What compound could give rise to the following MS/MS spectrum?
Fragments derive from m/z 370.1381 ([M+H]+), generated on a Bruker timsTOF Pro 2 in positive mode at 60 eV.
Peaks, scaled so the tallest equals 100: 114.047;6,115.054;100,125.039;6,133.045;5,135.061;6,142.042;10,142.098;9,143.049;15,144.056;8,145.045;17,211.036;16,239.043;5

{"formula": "C17H18F3N3O3", "smiles": "O=C(C1CC1c1ccc(OC(F)(F)F)cc1)N1CCN2C(=O)NCC2C1"}
